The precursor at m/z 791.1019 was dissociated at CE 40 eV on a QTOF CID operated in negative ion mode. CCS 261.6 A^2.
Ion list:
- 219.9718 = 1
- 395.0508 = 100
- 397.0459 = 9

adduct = [2M-H]-
formula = C15H16N4O5S2
